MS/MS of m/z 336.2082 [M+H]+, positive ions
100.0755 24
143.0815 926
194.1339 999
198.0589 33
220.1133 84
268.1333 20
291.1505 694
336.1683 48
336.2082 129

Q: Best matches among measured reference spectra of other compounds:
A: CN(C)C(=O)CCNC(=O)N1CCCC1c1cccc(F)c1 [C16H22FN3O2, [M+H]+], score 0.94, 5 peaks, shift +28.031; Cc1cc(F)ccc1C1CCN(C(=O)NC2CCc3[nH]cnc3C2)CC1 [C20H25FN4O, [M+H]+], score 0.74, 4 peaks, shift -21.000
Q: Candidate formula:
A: C18H26FN3O2
Q: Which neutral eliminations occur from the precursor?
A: C2H7N (dimethylamine or ethylamine) to 291.1505
Q: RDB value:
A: 7
Q: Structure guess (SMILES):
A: CN(C)C(=O)CCNC(=O)N1CCC(Cc2cccc(F)c2)CC1
Q: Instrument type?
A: Orbitrap ID-X
Q: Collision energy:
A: NCE 20%
